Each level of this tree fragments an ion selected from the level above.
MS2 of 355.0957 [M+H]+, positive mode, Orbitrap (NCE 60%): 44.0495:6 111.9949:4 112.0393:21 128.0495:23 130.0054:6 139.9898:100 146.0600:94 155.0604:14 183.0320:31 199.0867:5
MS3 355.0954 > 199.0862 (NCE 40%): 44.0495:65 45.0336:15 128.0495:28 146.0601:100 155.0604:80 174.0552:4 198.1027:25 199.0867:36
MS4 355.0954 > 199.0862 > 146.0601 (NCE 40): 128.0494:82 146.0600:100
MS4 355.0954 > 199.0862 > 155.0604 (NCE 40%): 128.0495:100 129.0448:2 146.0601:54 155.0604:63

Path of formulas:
C18H16ClN4O2+ -(C6H5ClN2O)-> C12H11N2O+ -(C3H3N)-> C9H8NO+
C18H16ClN4O2+ -(C6H5ClN2O)-> C12H11N2O+ -(C2H4O)-> C10H7N2+
1. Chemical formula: C18H15ClN4O2
2. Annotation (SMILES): O=C(NCCNC(=O)c1cccnc1Cl)c1ccc2ccccc2n1
